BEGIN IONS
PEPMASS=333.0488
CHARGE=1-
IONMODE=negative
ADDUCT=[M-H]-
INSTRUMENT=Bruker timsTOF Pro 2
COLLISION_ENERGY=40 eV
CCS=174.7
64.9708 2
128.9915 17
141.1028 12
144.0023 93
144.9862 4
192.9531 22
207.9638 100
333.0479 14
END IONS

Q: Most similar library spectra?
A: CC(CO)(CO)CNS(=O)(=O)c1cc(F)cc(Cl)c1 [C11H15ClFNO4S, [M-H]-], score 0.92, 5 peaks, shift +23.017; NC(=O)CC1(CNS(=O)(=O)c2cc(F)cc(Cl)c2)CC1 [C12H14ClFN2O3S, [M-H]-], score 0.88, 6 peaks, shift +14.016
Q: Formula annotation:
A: C13H16ClFN2O3S
Q: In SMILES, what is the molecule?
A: CN1CCC(CNS(=O)(=O)c2cc(F)cc(Cl)c2)CC1=O
